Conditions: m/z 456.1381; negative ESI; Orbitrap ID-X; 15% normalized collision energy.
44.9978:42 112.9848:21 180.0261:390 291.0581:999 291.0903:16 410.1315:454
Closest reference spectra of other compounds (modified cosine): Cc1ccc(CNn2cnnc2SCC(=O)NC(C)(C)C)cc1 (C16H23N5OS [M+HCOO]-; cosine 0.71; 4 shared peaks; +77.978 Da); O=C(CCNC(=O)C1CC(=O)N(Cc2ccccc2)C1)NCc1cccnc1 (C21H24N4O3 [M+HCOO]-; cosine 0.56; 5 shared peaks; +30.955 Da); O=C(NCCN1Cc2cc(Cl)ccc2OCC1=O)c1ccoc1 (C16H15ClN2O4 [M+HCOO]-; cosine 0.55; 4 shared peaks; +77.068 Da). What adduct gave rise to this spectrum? [M+HCOO]-. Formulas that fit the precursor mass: C22H19F2N3O3 (+1.1 ppm), C12H17F4N9O3 (+2.1 ppm), C18H18FN9S (+2.2 ppm), C20H24F2NO4P (-2.9 ppm), C16H30ClN3O3S2 (-4.4 ppm); 79 CHNOPSFCl formulas within 5 ppm. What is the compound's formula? C22H19F2N3O3. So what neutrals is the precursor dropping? CH2O2 (formic acid from the adduct) to 410.1315. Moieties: amide; lactam; benzene ring; aryl fluoride. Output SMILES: Cc1ccc(N2CC(C(=O)NCc3cc(-c4ccc(F)cc4F)on3)CC2=O)cc1.
